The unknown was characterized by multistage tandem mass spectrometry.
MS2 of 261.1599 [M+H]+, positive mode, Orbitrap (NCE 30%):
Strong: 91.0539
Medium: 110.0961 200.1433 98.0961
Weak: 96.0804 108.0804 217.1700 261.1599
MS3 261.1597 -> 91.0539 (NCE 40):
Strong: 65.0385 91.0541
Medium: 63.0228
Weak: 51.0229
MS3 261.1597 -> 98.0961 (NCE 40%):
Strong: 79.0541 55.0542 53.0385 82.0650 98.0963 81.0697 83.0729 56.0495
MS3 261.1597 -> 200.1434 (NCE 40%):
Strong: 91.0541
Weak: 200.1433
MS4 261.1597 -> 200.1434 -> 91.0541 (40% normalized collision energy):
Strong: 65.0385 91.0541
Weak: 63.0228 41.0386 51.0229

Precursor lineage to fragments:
C15H21N2O2+ -(C8H14N2O2)-> C7H7+
C15H21N2O2+ -(C9H9NO2)-> C6H12N+
C15H21N2O2+ -(CH3NO2)-> C14H18N+ -(C7H11N)-> C7H7+
Question: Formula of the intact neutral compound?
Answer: C15H20N2O2
Question: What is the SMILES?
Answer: O=C(OCc1ccccc1)N1CC(C)C12CCNC2
